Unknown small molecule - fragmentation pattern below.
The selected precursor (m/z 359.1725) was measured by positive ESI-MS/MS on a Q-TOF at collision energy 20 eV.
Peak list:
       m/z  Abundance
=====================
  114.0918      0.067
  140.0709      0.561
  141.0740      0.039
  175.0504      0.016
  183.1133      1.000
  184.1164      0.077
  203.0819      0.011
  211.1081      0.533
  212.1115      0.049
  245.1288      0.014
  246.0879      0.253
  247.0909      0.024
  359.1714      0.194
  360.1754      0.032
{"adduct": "[M+H]+", "formula": "C18H22N4O4", "smiles": "COc1ccccc1-c1noc(C(C)NC(=O)N2CC3CCC(C2)O3)n1"}
